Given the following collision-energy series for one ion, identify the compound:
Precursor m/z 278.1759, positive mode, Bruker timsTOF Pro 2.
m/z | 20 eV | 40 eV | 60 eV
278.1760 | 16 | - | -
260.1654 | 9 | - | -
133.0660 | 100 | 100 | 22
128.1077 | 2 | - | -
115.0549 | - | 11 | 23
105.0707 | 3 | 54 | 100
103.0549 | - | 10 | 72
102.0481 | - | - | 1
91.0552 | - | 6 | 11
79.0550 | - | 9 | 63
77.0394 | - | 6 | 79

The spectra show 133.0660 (C9H9O+) as the strongest signal at low energy, with 105.0707 (C8H9+) taking its place at high energy.
What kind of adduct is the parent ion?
[M+H]+
Write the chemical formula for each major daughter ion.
133.0660 C9H9O+; 115.0549 C9H7+; 105.0707 C8H9+; 103.0549 C8H7+; 91.0552 C7H7+; 79.0550 C6H7+; 77.0394 C6H5+
Based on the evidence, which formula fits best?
C16H23NO3
Identify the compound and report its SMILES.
CCc1ccccc1C(=O)NCC(CO)C1CCOC1
